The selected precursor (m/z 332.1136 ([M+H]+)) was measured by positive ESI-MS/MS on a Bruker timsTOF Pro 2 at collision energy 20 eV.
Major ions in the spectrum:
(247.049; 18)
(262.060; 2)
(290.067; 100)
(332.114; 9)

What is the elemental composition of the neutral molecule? C13H13F4N5O
Annotated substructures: amide; benzene ring; trifluoromethyl; aryl fluoride
Annotated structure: CC(C)n1nnnc1-c1ccc(NC(=O)CC(F)(F)F)cc1F
